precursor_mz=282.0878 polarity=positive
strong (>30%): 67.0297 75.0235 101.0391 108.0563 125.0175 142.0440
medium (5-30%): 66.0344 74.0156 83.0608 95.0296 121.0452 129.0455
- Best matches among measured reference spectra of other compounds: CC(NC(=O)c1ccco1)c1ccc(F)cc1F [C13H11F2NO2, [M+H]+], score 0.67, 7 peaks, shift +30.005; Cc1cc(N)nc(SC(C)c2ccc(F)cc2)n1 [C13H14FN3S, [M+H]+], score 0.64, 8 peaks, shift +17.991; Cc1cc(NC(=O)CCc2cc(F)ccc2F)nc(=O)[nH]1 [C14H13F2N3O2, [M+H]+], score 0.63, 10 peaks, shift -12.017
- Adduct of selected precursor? [M+H]+
- Give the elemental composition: C13H13F2N3S
- Which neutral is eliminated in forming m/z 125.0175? C8H9F2N
- Moieties: thioether, benzene ring, pyrimidine, aryl fluoride
- 2D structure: Cc1cc(N)nc(SC(C)c2c(F)cccc2F)n1
- Instrument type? Bruker timsTOF Pro 2
- Energy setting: 60 eV
- Collision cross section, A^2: 159.5
